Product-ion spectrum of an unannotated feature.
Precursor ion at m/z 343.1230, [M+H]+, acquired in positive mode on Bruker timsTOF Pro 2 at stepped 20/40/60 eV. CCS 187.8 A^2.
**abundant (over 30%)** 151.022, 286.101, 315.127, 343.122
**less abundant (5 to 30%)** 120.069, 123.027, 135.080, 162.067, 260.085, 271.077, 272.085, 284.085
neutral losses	CO (carbon monoxide) to 315.127
formula	C17H18N4O2S
smiles	CSc1ccccc1C(=O)Nc1ccc(N2CCNC(=O)C2)nc1
name	2-(methylsulfanyl)-N-[6-(3-oxopiperazin-1-yl)pyridin-3-yl]benzamide
